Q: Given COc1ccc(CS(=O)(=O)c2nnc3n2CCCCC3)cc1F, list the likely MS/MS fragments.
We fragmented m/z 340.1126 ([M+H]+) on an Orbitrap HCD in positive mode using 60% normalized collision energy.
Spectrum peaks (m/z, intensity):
55.0542 27 C4H7+
77.0385 64 C6H5+
95.0486 65
96.0556 67 C4H6N3+
96.0808 30
97.0635 22 C4H7N3+
105.0335 89 C7H5O+
109.0449 24 C7H6F+
122.0713 22 C6H8N3+
134.0713 26 C7H8N3+
139.0554 999 C8H8FO+
150.1026 99
190.0777 39
207.0804 31
245.1324 64
261.1270 28
